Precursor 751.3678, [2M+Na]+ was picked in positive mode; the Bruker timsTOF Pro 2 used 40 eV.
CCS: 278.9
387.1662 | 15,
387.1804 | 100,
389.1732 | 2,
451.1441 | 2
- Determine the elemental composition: C21H24N4O2
